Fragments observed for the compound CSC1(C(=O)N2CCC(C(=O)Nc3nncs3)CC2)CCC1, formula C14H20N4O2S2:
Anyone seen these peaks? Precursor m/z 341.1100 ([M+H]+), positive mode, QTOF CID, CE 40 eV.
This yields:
strong (>30%): 101.042 [C5H9S+]
medium (5-30%): 73.011 [C3H5S+] 102.012 [C2H4N3S+] 110.061 [C6H8NO+] 112.076 [C6H10NO+] 164.108 [C10H14NO+] 240.106 [C12H18NO2S+]
weak (<5%): 84.081 [C5H10N+] 192.102 [C11H14NO2+]
